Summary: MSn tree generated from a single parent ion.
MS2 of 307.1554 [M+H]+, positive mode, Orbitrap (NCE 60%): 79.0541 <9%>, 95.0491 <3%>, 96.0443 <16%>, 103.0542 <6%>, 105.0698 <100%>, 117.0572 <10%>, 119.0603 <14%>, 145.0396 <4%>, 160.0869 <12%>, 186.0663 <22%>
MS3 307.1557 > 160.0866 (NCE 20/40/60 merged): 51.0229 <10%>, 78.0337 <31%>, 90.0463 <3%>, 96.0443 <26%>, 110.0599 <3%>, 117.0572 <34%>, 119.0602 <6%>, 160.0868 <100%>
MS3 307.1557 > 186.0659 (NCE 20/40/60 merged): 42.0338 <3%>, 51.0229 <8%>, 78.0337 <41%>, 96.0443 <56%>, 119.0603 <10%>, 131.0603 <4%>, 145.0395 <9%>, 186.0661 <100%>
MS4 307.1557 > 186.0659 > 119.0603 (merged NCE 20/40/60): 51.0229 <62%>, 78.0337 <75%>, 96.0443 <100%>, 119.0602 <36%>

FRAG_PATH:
C18H19N4O+ -(C9H9NO)-> C9H10N3+
C18H19N4O+ -(C8H11N)-> C10H8N3O+
Q: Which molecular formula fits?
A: C18H18N4O
Q: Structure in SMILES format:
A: n1ccccc1-n1ncc(C(=O)NC(C)c2ccccc2)c1C
Q: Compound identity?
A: 5-methyl-N-(1-phenylethyl)-1-(2-pyridinyl)-1H-pyrazole-4-carboxamide
